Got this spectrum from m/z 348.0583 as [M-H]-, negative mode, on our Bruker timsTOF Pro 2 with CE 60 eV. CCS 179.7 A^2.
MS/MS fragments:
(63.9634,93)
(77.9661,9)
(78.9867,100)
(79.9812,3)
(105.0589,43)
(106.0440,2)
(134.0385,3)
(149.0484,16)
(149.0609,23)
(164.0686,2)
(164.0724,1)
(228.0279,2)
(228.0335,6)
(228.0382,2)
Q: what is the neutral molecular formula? C13H19NO6S2. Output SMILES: COC(=O)c1ccc(C)c(S(=O)(=O)NCCCS(C)(=O)=O)c1. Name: methyl 3-[(3-methanesulfonylpropyl)sulfamoyl]-4-methylbenzoate.
